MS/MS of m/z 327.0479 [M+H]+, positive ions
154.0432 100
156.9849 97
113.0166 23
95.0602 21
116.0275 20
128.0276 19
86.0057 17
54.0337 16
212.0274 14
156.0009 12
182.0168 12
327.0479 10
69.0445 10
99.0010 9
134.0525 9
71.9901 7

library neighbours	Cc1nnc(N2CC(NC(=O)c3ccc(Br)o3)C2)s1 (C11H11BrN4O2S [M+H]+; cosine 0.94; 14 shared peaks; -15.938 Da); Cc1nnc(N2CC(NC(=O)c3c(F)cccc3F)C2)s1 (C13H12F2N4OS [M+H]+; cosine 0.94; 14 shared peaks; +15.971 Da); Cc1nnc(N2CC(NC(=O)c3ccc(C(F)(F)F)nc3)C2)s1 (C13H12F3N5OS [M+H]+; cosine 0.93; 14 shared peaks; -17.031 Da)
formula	C13H12ClFN4OS
fragments	156.9849 C7H3ClFO+, 154.0432 C6H8N3S+, 128.0276 C4H6N3S+, 116.0275 C3H6N3S+, 113.0166 C4H5N2S+
rdbe	9
name	3-Chloro-5-fluoro-N-[1-(5-methyl-1,3,4-thiadiazol-2-yl)azetidin-3-yl]benzamide
smiles	Cc1nnc(N2CC(NC(=O)c3cc(F)cc(Cl)c3)C2)s1
instrument	Orbitrap ID-X
collision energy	NCE 45
